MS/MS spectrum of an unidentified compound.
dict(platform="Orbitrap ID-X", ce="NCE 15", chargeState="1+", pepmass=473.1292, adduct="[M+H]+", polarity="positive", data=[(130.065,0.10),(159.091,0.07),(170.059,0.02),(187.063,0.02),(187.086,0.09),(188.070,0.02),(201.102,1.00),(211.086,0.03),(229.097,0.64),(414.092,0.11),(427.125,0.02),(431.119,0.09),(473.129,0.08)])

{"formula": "C22H18F6N2O3", "smiles": "CC(=O)NC(Cc1c[nH]c2ccccc12)C(=O)OCc1cc(C(F)(F)F)cc(C(F)(F)F)c1"}
